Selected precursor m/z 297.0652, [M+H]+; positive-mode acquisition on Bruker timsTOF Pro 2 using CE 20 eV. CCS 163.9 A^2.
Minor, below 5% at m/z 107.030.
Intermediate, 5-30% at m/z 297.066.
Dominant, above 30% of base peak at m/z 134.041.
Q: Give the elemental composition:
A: C14H8F4N2O
Q: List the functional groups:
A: nitrile, benzene ring, pyridine, trifluoromethyl, aryl fluoride
Q: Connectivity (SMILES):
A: N#Cc1ccc(Cn2cc(C(F)(F)F)ccc2=O)c(F)c1
